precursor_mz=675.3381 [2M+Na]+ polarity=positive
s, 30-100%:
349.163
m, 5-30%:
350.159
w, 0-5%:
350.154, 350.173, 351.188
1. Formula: C18H22N4O2
2. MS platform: Bruker timsTOF Pro 2
3. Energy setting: 60 eV
4. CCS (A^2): 272.1
